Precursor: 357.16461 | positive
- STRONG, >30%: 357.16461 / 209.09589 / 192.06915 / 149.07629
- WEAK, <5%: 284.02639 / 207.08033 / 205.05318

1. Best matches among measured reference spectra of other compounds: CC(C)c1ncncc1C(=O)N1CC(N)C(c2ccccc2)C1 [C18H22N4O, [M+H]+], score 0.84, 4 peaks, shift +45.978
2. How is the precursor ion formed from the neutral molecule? [M+H]+
3. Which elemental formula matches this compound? C17H25FN2O3S
4. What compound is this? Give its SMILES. C1Cc2ccc(F)cc2C(NS(=O)(=O)CCCN2CCOCC2)C1
5. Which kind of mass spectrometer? Orbitrap ID-X
6. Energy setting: 20% (normalized)
